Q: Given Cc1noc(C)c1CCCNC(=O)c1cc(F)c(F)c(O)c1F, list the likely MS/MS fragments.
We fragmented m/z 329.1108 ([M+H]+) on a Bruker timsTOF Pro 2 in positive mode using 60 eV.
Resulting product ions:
	68.9947; 7
	75.0043; 4
	77.0390; 5
	80.0496; 5
	81.0571; 5
	94.0663; 3
	99.0052; 4
	119.0111; 100
	147.0060; 44
	175.0009; 59
